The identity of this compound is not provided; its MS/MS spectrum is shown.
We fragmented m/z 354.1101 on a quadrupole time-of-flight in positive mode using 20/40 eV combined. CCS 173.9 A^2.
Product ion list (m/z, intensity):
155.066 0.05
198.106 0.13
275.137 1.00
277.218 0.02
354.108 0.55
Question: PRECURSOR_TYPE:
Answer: [M+Na]+
Question: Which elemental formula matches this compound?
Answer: C13H21N3O5S
Question: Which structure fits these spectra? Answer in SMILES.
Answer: COC(=O)c1oc(CN2CCCN(S(N)(=O)=O)CC2)cc1C
